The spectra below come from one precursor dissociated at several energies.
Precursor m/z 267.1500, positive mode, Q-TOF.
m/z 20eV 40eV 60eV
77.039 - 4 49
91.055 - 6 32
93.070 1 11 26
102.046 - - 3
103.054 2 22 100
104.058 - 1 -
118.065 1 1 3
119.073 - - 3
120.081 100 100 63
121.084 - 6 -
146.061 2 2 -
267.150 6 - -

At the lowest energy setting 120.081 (C8H10N+) is the base peak; at the highest, 103.054 (C8H7+) is.
Question: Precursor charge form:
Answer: [M+H]+
Question: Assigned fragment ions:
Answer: 120.081 C8H10N+, 103.054 C8H7+, 93.070 C7H9+, 91.055 C7H7+, 77.039 C6H5+
Question: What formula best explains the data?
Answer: C17H18N2O
Question: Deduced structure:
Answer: NC(Cc1ccccc1)C(=O)N1Cc2ccccc2C1
Question: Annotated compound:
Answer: 2-amino-1-(2,3-dihydro-1H-isoindol-2-yl)-3-phenylpropan-1-one
